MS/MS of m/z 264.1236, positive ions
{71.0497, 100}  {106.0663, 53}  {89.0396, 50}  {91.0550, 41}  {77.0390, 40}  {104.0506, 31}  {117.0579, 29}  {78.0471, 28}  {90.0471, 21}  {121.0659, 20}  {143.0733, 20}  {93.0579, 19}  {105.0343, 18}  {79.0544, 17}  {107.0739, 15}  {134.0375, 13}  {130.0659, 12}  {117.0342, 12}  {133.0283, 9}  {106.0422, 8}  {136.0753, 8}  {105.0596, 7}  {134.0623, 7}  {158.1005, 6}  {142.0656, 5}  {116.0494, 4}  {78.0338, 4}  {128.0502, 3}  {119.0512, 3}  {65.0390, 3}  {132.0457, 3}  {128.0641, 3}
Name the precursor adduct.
[M+H]+
What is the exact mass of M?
263.1158
Possible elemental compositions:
C14H17NO4 (+2.1 ppm), C9H17F4NO3 (+7.1 ppm), C15H18FNS (+7.3 ppm), C7H14FN7O3 (+8.0 ppm), C5H16F3N7S (+8.8 ppm); 15 CHNOPSFCl formulas within 10 ppm
Which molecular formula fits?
C14H17NO4
Annotated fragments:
106.0663 C7H8N+, 91.0550 C7H7+, 89.0396 C7H5+, 77.0390 C6H5+, 71.0497 C4H7O+
Structure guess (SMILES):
COC(=O)c1ccc(C)c(NC(=O)C2CCCO2)c1
Which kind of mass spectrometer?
Bruker timsTOF Pro 2
Energy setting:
60 eV
CCS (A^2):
161.9
